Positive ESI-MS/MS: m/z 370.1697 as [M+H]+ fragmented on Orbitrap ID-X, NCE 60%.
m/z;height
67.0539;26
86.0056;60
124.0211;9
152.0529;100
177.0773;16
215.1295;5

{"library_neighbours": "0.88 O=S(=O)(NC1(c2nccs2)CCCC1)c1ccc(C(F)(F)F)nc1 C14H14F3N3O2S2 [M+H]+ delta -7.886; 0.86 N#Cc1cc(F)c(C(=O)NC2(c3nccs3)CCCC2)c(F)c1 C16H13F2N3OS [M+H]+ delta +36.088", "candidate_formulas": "C19H23N5OS (+0.2 ppm), C20H29Cl2NO (-0.5 ppm), C15H26ClF2N3O3 (-1.8 ppm), C17H25FN3O3P (+1.8 ppm), C13H25ClF5N3O (+4.9 ppm); 32 CHNOPSFCl formulas within 5 ppm", "formula": "C19H23N5OS", "groups": "amide, pyridine, pyrazole, thiazole", "smiles": "Cc1cc(C(=O)NC2(c3nccs3)CCCC2)c2cnn(C(C)C)c2n1"}
